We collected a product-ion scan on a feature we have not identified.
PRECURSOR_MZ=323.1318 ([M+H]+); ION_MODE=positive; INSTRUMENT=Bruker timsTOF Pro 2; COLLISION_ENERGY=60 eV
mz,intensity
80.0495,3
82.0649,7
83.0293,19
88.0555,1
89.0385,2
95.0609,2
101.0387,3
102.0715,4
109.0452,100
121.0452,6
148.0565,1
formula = C15H16F2N4O2
smiles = O=C(c1cn(Cc2cccc(F)c2)nn1)N1CC(F)CC1CO
